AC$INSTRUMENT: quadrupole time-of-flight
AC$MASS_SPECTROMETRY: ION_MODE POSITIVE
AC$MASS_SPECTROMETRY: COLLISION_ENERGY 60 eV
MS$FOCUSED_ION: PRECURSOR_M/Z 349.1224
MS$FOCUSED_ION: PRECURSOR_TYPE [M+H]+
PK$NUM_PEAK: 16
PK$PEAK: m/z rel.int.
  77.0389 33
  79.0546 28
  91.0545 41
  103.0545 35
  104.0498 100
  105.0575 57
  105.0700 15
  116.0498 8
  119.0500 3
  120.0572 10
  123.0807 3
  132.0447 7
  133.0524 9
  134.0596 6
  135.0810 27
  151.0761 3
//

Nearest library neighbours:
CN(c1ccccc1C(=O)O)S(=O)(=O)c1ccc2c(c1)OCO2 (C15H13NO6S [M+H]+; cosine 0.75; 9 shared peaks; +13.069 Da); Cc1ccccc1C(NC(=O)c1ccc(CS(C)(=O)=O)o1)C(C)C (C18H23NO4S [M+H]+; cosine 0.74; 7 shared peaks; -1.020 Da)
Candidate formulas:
C12H23F2O7P (+0.5 ppm), C10H17F5N6S (-1.2 ppm), C17H20N2O4S (+2.1 ppm), C19H21ClO4 (+6.6 ppm), C11H25O10P (-9.8 ppm); 93 CHNOPSFCl formulas within 10 ppm
Molecular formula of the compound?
C17H20N2O4S
Fragment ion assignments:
105.0575 C7H7N+, 104.0498 C7H6N+, 103.0545 C8H7+, 91.0545 C7H7+, 77.0389 C6H5+
Structurally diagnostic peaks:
77.0389 = phenyl
Q: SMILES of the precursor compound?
COc1cc(C)c(S(=O)(=O)N(C)c2ccccc2C(N)=O)c(C)c1
